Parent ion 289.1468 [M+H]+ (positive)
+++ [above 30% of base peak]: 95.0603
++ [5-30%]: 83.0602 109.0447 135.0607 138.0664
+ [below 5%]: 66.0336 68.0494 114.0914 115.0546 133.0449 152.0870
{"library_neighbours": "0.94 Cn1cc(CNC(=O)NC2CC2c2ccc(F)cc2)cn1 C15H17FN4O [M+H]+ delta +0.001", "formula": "C15H17FN4O", "fragments": "138.0664 C6H8N3O+; 95.0603 C5H7N2+; 83.0602 C4H7N2+", "diagnostic_ions": "109.0447 = fluorobenzyl", "smiles": "Cc1n[nH]cc1CNC(=O)NC1CC1c1cccc(F)c1", "instrument": "Bruker timsTOF Pro 2", "collision_energy": "40 eV", "ccs": "175.6"}
